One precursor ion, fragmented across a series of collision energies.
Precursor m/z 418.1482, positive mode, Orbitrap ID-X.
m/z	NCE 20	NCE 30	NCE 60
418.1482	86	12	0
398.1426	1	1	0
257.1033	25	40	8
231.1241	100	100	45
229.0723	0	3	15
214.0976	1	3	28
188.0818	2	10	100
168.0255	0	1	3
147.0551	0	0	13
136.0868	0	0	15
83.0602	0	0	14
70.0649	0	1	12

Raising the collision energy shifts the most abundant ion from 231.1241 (C12H15N4O+) to 188.0818 (C10H10N3O+).
1. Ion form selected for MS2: [M+H]+
2. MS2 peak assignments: 257.1033 C13H13N4O2+; 231.1241 C12H15N4O+; 229.0723 C11H9N4O2+; 214.0976 C12H12N3O+; 188.0818 C10H10N3O+; 147.0551 C8H7N2O+; 136.0868 C7H10N3+; 83.0602 C4H7N2+
3. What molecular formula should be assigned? C20H18F3N5O2
4. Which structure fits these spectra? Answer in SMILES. O=C(Nc1ccc(C(F)(F)F)cc1)N1CCN(c2ccc(-c3ccco3)nn2)CC1
